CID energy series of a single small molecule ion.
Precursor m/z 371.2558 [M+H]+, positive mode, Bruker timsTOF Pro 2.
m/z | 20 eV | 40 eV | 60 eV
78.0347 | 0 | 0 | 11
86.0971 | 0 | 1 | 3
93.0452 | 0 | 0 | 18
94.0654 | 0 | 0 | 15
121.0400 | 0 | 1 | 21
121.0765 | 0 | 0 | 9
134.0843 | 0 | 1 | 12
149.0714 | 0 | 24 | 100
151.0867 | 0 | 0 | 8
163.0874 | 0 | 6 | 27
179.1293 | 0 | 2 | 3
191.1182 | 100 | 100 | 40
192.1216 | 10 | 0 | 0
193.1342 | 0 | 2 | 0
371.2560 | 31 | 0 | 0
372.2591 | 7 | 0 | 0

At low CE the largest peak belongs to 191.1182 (C11H15N2O+); by high CE, 149.0714 (C8H9N2O+) is largest.
Question: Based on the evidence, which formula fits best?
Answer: C20H30N6O
Question: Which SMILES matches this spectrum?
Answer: CCCN(CC)c1ccc(C(=O)N2CCC(c3n[nH]c(CC)n3)CC2)cn1
Question: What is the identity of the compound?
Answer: N-ethyl-5-[4-(5-ethyl-1H-1,2,4-triazol-3-yl)piperidine-1-carbonyl]-N-propylpyridin-2-amine
